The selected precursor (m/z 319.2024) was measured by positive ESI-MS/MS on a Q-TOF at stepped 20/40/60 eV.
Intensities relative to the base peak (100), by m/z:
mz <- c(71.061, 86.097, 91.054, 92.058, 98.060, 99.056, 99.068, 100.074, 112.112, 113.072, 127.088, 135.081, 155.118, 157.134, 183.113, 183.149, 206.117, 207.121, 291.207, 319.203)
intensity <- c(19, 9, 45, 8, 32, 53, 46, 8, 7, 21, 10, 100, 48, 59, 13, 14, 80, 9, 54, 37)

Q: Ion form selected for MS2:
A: [M+H]+
Q: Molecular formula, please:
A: C18H26N2O3
Q: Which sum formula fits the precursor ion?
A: C18H27N2O3+
Q: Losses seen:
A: CO (carbon monoxide) to 291.207
Q: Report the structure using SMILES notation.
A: CCCCC1C(=O)NCCN1C(=O)C(C)Oc1cccc(C)c1
